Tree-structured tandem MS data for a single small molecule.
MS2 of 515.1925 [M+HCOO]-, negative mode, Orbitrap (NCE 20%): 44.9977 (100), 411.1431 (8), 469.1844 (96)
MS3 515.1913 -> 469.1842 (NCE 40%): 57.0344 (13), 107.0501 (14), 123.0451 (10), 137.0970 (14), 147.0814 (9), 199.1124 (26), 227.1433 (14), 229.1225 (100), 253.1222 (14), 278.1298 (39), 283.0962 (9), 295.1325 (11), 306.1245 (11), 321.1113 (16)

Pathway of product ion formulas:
C27H31O10- -(CH2O2)-> C26H29O8-
{"formula": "C26H30O8", "class": "Prenol lipids / Triterpenoids", "np_class": "Terpenoids / Triterpenoids", "smiles": "CC1(C)OC2CC(=O)OCC23C1CC(=O)C1(C)C3CCC2(C)C(c3ccoc3)OC(=O)C3OC321", "name": "Limonin"}
